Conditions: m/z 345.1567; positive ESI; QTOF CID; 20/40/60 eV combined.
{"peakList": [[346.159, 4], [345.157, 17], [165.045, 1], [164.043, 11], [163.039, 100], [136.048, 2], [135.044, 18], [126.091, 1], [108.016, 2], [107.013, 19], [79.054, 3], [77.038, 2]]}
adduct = [M+H]+
formula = C17H20N4O4
smiles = COC1CN(C(=O)c2ccc3c(c2)OCCO3)CC1c1cn(C)nn1
name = 4-[(3S,4S)-1-(2,3-dihydro-1,4-benzodioxine-6-carbonyl)-4-methoxypyrrolidin-3-yl]-1-methyl-1H-1,2,3-triazole
